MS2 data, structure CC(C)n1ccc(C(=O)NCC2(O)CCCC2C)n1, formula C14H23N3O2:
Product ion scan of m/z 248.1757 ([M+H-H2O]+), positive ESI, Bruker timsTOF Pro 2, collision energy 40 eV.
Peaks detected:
[95.0246 / 100%; 95.0863 / 11%; 137.0721 / 54%]
Collision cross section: 165.6
